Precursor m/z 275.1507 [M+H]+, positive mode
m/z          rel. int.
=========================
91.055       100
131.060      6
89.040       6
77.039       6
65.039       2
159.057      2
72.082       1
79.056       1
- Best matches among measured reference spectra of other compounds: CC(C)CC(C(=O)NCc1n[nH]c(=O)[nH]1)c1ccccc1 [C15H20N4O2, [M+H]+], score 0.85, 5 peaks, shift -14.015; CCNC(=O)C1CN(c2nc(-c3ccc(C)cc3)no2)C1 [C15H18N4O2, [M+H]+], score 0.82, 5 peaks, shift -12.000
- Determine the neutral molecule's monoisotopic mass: 274.1430
- What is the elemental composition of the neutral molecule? C14H18N4O2
- State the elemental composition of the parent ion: C14H19N4O2+
- Assigned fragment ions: 131.060 C8H7N2+, 91.055 C7H7+, 89.040 C7H5+, 77.039 C6H5+
- Can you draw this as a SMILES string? CCCN(CC(N)=O)c1nc(-c2ccc(C)cc2)no1
- Which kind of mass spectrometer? Bruker timsTOF Pro 2
- Which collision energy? 60 eV
- CCS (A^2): 163.8
